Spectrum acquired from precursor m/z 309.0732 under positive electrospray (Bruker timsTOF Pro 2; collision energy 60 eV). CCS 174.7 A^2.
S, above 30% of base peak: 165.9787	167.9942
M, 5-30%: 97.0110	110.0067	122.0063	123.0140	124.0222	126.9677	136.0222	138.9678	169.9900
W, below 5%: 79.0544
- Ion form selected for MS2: [M+H]+
- What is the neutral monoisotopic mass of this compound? 308.0653
- Precursor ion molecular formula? C14H17N2O2S2+
- Which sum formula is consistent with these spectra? C14H16N2O2S2
- Calculate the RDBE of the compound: 8
- Substructure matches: amide; thiophene; thiazole
- Best-matching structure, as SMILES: C1COC(CCNC(=O)c2cnc(-c3ccsc3)s2)C1
